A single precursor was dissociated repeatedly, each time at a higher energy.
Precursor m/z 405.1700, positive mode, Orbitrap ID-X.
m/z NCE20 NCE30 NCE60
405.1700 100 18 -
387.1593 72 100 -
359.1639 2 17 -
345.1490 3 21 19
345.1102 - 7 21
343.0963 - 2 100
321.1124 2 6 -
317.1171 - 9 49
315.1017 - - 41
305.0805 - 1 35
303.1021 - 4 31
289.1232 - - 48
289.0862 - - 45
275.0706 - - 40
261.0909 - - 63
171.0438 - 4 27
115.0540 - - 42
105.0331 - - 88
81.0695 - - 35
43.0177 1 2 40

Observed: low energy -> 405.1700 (C25H25O5+) base peak; high energy -> 343.0963 (C22H15O4+) base peak.
{"adduct": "[M+H]+", "fragments": "387.1593 C25H23O4+; 359.1639 C24H23O3+; 345.1490 C23H21O3+; 343.0963 C22H15O4+; 317.1171 C21H17O3+; 315.1017 C21H15O3+; 305.0805 C19H13O4+; 303.1021 C20H15O3+", "formula": "C25H24O5", "smiles": "c1(-c2ccccc2)cc(=O)oc2c3c(c(C(=O)C(C)CC)c(O)c12)OC(C)(C)C=C3", "name": "MAB5", "reported_from": "Mammea punctata, Mammea africana, Mammea siamensis"}
